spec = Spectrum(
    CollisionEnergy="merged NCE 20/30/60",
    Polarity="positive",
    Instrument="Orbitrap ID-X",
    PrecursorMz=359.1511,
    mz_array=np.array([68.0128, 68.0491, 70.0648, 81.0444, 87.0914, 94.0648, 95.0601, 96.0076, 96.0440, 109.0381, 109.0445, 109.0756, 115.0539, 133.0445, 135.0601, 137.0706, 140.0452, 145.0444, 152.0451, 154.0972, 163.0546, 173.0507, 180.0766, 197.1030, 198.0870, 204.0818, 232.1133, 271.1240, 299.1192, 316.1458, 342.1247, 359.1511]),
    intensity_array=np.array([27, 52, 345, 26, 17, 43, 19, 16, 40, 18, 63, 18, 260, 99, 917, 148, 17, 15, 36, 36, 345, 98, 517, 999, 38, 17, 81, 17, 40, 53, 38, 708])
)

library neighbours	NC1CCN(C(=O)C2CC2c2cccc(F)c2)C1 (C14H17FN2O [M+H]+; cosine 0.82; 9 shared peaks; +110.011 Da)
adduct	[M+H]+
candidate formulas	C16H21F3N4S (-0.2 ppm), C18H27FO2S2 (+0.5 ppm), C18H19FN4O3 (-0.8 ppm), C10H23FN6O5S (+1.0 ppm), C13H23ClN8S (-4.7 ppm); 40 CHNOPSFCl formulas within 5 ppm
formula	C18H19FN4O3
precursor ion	C18H20FN4O3+
smiles	c1ccc(C=CCC(=O)NC2CCN(c3cc(=O)[nH]c(=O)[nH]3)C2)c(F)c1
